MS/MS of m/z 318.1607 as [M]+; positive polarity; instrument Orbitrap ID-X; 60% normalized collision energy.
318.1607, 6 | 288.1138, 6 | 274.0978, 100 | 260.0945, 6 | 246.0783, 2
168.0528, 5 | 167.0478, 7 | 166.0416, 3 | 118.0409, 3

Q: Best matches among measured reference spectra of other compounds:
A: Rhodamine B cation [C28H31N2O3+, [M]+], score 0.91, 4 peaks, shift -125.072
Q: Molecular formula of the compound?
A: C20H20N3O+
Q: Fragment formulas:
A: 288.1138 C18H14N3O+; 274.0978 C17H12N3O+; 260.0945 C17H12N2O+
Q: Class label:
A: Organoheterocyclic compounds > Benzoxazines > Phenoxazines
Q: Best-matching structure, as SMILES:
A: c12ccccc1c(N)cc1oc3cc(=[N+](CC)CC)ccc-3nc12
Q: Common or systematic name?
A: nile blue(1+)
